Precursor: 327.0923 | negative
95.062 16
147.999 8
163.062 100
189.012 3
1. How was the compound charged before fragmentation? [M-H]-
2. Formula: C16H16N4O2S
3. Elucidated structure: COc1ccc(-c2csc(NC(=O)c3cc(C)nn3C)n2)cc1
4. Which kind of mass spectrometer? Bruker timsTOF Pro 2
5. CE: 60 eV
6. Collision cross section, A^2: 185.5
